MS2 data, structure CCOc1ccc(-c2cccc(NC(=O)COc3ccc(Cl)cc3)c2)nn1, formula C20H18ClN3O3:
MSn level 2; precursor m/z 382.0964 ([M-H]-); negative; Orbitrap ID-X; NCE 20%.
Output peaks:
abundant (>30%): 126.995 [C6H4ClO-] 324.090 [C18H15ClN3O-] 382.096 [C20H17ClN3O3-] | less abundant (5-30%): 215.082 | low abundance (<5%): 61.988 126.011 166.990 214.098 [C12H12N3O-] 255.077 [C14H11N2O3-]
